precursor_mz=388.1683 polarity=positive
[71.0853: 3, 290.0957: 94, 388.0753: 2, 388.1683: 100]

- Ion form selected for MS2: [M+H]+
- What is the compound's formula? C20H25N3O3S
- PRECURSOR_FORMULA: C20H26N3O3S+
- Structure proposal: CCC(CC)C(=O)Nc1nc(-c2ccc3c(c2)N(CC)C(=O)CO3)c(C)s1
- MS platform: Orbitrap ID-X
- Which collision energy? NCE 20
